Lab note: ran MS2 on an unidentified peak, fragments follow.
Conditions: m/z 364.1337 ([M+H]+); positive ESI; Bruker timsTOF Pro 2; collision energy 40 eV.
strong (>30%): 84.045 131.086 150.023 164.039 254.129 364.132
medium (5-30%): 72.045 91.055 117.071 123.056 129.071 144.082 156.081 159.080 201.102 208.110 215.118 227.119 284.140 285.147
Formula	C17H21N3O4S
Smiles	O1CCN(S(C)(=O)=O)CC1c1nnc(C2(Cc3ccccc3)CC2)o1
